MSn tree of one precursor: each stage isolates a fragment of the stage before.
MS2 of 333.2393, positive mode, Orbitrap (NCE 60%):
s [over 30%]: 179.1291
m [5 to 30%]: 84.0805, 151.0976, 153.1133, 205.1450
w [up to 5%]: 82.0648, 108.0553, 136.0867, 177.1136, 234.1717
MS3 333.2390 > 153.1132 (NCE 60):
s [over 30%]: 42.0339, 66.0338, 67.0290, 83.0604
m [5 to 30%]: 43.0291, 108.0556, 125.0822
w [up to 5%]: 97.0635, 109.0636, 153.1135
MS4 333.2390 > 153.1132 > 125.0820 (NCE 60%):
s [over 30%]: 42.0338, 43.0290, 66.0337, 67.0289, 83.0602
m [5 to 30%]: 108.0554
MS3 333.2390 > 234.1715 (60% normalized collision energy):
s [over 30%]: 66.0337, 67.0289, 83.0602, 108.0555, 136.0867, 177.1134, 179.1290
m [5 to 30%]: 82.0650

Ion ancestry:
C17H29N6O+ -(C10H16N2O)-> C7H13N4+ -(C2H4)-> C5H9N4+
C17H29N6O+ -(C5H9NO)-> C12H20N5+
Question: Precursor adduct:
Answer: [M+H]+
Question: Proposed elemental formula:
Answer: C17H28N6O
Question: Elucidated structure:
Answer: CCNc1cc(C)nc(N2CCN(CC(=O)N3CCCC3)CC2)n1
